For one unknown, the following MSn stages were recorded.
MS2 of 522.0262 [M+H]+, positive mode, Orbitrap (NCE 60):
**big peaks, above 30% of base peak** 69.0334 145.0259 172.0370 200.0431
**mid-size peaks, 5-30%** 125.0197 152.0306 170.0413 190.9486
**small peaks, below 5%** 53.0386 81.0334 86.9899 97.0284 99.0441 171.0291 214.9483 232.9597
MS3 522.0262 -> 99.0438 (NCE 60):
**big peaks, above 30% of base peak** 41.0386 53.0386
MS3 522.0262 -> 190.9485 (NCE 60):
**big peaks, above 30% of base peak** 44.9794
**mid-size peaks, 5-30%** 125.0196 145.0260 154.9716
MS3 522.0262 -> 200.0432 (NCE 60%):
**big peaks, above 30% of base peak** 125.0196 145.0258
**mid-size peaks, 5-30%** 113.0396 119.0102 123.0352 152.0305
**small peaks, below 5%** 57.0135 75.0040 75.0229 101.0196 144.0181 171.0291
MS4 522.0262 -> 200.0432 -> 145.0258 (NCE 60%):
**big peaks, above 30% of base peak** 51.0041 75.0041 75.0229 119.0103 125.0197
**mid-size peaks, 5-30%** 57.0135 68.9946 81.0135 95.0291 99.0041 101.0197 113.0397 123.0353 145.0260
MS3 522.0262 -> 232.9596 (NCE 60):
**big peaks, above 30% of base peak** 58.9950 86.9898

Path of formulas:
C20H17Cl2F3N3O4S+ -(C15H10Cl2F3N3O2S)-> C5H7O2+
C20H17Cl2F3N3O4S+ -(C13H12F3N3O4)-> C7H5Cl2S+
Q: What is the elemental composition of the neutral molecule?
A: C20H16Cl2F3N3O4S
Q: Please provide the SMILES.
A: OCC1OC(Sc2ccc(Cl)c(Cl)c2)C(O)C(n2cc(-c3cc(F)c(F)c(F)c3)nn2)C1O
